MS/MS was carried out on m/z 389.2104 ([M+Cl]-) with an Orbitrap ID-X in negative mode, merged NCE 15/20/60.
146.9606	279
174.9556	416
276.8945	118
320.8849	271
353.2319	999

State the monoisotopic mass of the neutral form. 354.2406. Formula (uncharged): C20H34O5. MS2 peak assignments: 353.2319 C20H33O5-. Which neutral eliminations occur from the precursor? ClH (hydrogen chloride) to 353.2319. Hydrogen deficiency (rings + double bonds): 4. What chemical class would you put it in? Lipids and lipid-like molecules > Fatty Acyls > Eicosanoids. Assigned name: (Z)-7-[(1R,3R,5S)-3,5-dihydroxy-2-[(E,3S)-3-hydroxyoct-1-enyl]cyclopentyl]hept-5-enoic acid. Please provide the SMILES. CCCCCC(O)C=CC1C(O)CC(O)C1CC=CCCCC(=O)O. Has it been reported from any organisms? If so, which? Larix sibirica, Homo sapiens, among others.
